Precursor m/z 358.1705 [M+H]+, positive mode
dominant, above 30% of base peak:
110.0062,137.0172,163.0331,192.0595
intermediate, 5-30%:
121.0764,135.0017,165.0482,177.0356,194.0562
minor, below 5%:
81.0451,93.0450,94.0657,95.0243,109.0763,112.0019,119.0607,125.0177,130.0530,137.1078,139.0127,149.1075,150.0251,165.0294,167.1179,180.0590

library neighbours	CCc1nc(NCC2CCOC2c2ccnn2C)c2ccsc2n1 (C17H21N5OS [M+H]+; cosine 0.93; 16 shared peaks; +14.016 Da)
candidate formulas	C16H30Cl2FNO2 (-1.5 ppm), C15H21F6N3 (-2.1 ppm), C18H23N5OS (+2.5 ppm), C10H21F6N5O2 (+9.2 ppm), C13H28ClN3O6 (-9.6 ppm); 51 CHNOPSFCl formulas within 10 ppm
formula	C18H23N5OS
smiles	CCc1nc(NCC2CCOC2c2ccnn2CC)c2ccsc2n1
instrument	Bruker timsTOF Pro 2
collision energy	60 eV
ccs	185.3
